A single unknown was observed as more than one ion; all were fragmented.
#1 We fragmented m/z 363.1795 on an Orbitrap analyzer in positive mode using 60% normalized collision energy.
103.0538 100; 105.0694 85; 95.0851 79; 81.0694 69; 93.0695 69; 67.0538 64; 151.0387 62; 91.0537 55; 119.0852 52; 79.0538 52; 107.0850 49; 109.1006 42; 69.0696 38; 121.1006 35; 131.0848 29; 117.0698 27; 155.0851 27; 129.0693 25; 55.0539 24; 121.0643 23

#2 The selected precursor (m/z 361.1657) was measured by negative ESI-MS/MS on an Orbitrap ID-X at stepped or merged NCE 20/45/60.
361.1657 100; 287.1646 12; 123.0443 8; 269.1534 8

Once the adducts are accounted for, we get 362.1722 from 363.1795 as [M+H]+; 362.1730 from 361.1657 as [M-H]-.
{"formula": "C20H26O6", "fragments": "from the [M-H]- precursor, 287.1646 C18H23O3-; 269.1534 C18H21O2-; 123.0443 C7H7O2-", "smiles": "C=C1C(=O)C23C(=O)OC4CCC(C)(C)C5C(O)OCC45C2CCC1C3O", "name": "Enmein, 13-deoxy-19-hydroxy-, (19R)-"}
